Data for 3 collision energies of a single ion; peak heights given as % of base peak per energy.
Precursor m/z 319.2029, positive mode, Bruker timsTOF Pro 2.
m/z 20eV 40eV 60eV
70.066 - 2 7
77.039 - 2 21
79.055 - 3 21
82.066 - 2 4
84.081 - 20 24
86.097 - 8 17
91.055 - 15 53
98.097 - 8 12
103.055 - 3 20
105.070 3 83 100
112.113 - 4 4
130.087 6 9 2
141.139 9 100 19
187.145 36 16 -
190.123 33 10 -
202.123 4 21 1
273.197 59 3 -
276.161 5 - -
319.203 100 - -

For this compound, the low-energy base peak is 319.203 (C18H27N2O3+) and the high-energy base peak is 105.070 (C8H9+).
1. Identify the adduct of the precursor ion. [M+H]+
2. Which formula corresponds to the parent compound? C18H26N2O3
3. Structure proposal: CCC(C(=O)O)N1CCCN(C(=O)CCc2ccccc2)CC1
